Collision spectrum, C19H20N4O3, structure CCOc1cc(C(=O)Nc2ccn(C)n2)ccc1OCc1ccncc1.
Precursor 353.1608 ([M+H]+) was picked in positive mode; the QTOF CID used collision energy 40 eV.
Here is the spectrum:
93.057/100% | 228.077/13% | 92.050/9% | 246.088/5% | 165.055/3% |
199.070/3% | 256.097/3% | 124.051/3% | 200.072/3% | 242.093/2% |
149.024/2%
Ion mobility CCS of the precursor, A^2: 195.1
